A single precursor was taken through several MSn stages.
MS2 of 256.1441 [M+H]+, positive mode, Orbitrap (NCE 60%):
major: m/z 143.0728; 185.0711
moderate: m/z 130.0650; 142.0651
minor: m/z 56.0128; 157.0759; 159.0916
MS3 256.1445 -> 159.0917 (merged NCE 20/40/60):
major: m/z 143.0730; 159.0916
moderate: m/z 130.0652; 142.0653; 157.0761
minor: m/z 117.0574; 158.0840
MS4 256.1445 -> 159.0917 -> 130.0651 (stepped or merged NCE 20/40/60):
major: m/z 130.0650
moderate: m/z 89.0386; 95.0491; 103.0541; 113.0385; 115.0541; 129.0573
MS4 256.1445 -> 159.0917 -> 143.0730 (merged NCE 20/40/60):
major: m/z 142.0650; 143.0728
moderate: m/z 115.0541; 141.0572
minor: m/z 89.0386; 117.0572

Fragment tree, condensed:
C15H18N3O+ -(C5H7NO)-> C10H11N2+ -(CH3N)-> C9H8N+
C15H18N3O+ -(C5H7NO)-> C10H11N2+ -(H2N)-> C10H9N+
Formula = C15H17N3O
Smiles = O=C(NCc1ccc2ncccc2c1)NCC1CC1
